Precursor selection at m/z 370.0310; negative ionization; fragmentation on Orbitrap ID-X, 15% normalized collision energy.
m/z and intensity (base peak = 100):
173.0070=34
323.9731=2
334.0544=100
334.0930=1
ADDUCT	[M+Cl]-
FORMULA	C16H14FNO4S
FRAGMENTS	334.0544 C16H13FNO4S-
GROUPS	amide, sulfone, ketone, benzene ring, aryl fluoride
SMILES	CC(=O)c1cccc(NC(=O)CS(=O)(=O)c2ccc(F)cc2)c1
